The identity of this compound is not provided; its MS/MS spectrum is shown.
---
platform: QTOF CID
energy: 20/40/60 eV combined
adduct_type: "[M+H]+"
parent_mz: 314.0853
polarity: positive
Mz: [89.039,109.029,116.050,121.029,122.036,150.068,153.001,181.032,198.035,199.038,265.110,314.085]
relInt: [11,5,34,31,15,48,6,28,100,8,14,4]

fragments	181.032 C9H9O2S+, 153.001 C7H5O2S+, 150.068 C9H10O2+, 122.036 C7H6O2+, 121.029 C7H5O2+, 116.050 C8H6N+, 109.029 C6H5O2+, 89.039 C7H5+
formula	C17H15NO3S
rdbe	11
smiles	N#Cc1ccc(CS(=O)c2ccc3c(c2)OCCCO3)cc1
name	4-[(3,4-dihydro-2H-1,5-benzodioxepine-7-sulfinyl)methyl]benzonitrile
